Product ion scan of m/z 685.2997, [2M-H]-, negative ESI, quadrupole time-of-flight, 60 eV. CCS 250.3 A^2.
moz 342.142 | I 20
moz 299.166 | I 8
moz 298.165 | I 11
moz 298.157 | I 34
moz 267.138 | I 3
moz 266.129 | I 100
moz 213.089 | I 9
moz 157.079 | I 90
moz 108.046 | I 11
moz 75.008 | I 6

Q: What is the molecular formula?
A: C18H21N3O4
Q: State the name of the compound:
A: 1-(2,3-dimethylquinoxaline-6-carbonyl)-3-(methoxymethyl)pyrrolidine-3-carboxylic acid
Q: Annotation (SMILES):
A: COCC1(C(=O)O)CCN(C(=O)c2ccc3nc(C)c(C)nc3c2)C1
